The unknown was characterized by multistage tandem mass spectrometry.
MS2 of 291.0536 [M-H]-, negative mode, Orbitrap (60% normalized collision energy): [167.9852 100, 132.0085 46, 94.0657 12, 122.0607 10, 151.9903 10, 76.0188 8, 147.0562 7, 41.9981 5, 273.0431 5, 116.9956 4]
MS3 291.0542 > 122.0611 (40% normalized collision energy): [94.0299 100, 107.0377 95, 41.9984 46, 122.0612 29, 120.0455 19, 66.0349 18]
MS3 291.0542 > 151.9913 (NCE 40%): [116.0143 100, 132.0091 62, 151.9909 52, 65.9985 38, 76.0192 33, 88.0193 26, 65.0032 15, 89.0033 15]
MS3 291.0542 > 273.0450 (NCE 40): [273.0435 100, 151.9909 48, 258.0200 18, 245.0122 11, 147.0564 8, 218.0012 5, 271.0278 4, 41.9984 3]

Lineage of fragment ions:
C14H12ClN2O3- -(C7H4ClNO2)-> C7H8NO-
C14H12ClN2O3- -(C7H9NO2)-> C7H3ClNO-
C14H12ClN2O3- -(H2O)-> C14H10ClN2O2-
{"formula": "C14H13ClN2O3", "smiles": "CCc1cc(C(=O)Nc2ccc(Cl)cc2O)cc(=O)[nH]1"}
